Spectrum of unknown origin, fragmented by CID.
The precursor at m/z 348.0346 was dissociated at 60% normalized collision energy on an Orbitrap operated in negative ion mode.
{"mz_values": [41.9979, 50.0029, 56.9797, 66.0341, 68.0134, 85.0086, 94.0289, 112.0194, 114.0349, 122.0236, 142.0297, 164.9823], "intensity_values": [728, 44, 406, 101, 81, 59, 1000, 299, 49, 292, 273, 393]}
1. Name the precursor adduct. [M-H]-
2. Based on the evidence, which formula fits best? C14H14F3NO2S2
3. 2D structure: O=C(CCC(F)(F)F)NCC(O)c1ccc(-c2ccsc2)s1
